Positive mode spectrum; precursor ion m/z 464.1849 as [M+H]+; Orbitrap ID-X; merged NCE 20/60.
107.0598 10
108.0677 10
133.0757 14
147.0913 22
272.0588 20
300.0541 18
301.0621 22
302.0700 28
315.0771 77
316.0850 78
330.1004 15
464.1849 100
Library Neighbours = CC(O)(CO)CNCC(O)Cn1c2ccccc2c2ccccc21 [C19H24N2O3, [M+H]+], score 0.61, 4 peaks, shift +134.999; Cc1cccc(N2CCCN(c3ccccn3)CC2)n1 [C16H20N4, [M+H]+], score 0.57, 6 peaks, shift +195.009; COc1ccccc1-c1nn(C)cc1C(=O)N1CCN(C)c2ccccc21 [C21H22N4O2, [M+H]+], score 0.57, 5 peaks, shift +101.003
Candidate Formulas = C25H26ClN5O2 (+0.3 ppm), C20H31F2N3O3S2 (+0.3 ppm), C13H31FN7O6PS (-0.4 ppm), C20H23F2N7O4 (-0.7 ppm), C13H29ClF2N9O3P (-2.4 ppm); 104 CHNOPSFCl formulas within 5 ppm
Formula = C25H26ClN5O2
Rdbe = 15
Smiles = N(Cc1ccncc1)C1CCN(c2ccn3cc(-c4cc(Cl)c(OC)cc4OC)nc3c2)C1
